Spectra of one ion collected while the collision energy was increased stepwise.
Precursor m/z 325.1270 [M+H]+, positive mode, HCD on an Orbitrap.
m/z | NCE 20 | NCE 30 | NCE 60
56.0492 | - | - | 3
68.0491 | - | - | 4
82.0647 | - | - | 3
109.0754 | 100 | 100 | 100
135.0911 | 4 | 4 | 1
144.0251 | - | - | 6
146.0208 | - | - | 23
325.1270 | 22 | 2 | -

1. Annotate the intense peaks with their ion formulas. 146.0208 C6H3F3N+; 109.0754 C6H9N2+
2. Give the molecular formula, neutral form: C15H15F3N4O
3. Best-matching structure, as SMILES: c12cnn(C)c1CCCN(C(=O)c1ncccc1C(F)(F)F)C2
